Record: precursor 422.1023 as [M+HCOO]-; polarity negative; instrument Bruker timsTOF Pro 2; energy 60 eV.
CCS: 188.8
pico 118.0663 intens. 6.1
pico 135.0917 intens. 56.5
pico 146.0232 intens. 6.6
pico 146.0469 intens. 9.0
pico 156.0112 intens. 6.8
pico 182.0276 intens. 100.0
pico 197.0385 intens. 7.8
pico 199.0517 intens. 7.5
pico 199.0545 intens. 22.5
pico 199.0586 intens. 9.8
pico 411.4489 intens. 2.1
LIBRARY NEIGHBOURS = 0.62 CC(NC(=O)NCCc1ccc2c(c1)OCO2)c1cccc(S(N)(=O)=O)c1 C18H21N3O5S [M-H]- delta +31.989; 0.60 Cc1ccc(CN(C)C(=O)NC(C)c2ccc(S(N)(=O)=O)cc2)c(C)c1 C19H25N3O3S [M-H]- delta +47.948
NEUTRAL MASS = 377.1045
FORMULA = C17H19N3O5S
FRAGMENTS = 199.0545 C8H11N2O2S-; 182.0276 C8H8NO2S-; 135.0917 C8H11N2-
NAME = 3-[(1,3-dioxaindan-5-yl)methyl]-1-[1-(3-sulfamoylphenyl)ethyl]urea
SMILES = CC(NC(=O)NCc1ccc2c(c1)OCO2)c1cccc(S(N)(=O)=O)c1
